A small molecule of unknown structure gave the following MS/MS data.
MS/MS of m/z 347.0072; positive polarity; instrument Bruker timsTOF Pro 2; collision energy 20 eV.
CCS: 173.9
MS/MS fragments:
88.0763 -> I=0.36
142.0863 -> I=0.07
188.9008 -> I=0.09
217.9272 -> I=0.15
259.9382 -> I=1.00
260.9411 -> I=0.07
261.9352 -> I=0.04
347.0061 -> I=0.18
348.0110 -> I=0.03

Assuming [M+H]+, what neutral mass results? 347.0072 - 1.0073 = 345.9999 Da.
Elemental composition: C12H15BrN2O3S, +3.6 ppm, RDBE 6.
Reading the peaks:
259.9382 C8H7BrNO2S+, loss of morpholine (C4H9NO)
217.9272 C6H5BrNOS+, loss of C6H11NO2
188.9008 C5H2BrOS+, loss of C7H14N2O2
142.0863 C7H12NO2+, loss of C5H4BrNOS
88.0763 C4H10NO+, loss of C8H6BrNO2S
Explained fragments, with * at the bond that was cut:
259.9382 *C(=O)CCNC(=O)c1cc(Br)cs1
217.9272 *CNC(=O)c1cc(Br)cs1
188.9008 *C(=O)c1cc(Br)cs1
142.0863 *CCC(=O)N1CCOCC1
All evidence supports C12H15BrN2O3S with the connectivity O=C(NCCC(=O)N1CCOCC1)c1cc(Br)cs1.
